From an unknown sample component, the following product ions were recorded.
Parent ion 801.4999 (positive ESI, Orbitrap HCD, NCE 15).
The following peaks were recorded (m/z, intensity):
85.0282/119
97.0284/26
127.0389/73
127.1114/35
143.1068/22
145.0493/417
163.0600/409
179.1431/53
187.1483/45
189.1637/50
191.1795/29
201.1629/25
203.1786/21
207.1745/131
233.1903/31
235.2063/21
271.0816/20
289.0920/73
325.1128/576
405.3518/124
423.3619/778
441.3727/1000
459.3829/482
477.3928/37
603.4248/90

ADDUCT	[M+H]+
FORMULA	C42H72O14
NAME	Mogroside II-A
SMILES	CC(CCC(OC1OC(CO)C(O)C(O)C1OC1OC(CO)C(O)C(O)C1O)C(C)(C)O)C1CCC2(C)C3CC=C4C(CCC(O)C4(C)C)C3(C)C(O)CC12C
